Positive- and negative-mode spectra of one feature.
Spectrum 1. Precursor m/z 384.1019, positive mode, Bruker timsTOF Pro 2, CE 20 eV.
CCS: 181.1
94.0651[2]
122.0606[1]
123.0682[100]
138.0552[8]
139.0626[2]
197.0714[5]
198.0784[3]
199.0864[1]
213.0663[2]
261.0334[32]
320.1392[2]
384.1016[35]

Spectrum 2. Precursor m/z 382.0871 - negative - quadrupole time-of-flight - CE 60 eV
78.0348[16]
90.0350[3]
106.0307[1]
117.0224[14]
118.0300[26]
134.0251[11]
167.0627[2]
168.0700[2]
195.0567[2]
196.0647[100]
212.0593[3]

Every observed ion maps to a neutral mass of 383.0946 from 384.1019 as [M+H]+; 383.0944 from 382.0871 as [M-H]-.
{"formula": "C19H17N3O4S", "fragments": "from the [M+H]+ precursor, 261.0334 C12H9N2O3S+, 197.0714 C12H9N2O+, 123.0682 C7H9NO+", "smiles": "COc1cccc(NS(=O)(=O)c2ccc(NC(=O)c3ccncc3)cc2)c1"}
